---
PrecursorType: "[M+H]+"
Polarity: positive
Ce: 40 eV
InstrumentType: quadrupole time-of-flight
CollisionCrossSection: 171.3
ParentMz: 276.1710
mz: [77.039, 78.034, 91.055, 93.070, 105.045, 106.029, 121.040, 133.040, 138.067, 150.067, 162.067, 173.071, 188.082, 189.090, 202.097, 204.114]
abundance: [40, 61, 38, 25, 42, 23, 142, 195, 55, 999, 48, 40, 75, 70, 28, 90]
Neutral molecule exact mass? 275.1634. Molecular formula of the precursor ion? C15H22N3O2+. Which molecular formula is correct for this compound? C15H21N3O2. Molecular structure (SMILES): c1cc(N2CCC3(CC(OCC)C3)C2)ncc1C(N)=O.
